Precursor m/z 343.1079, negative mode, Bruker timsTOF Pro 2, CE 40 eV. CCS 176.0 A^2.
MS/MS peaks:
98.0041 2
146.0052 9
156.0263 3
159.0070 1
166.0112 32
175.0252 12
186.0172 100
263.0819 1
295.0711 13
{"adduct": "[M-H]-", "formula": "C16H16F4N2O2", "smiles": "O=C(Nc1cc(C(F)(F)F)ccc1F)C1CCCN1C(=O)C1CC1"}
